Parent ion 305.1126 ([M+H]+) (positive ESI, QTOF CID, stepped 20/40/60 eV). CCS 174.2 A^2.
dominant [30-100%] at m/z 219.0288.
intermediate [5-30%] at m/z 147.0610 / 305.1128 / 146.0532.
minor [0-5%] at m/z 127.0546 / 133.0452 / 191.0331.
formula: C16H17FN2OS
smiles: Cc1sc(C(=O)N2CCC(N)C2)cc1-c1ccc(F)cc1
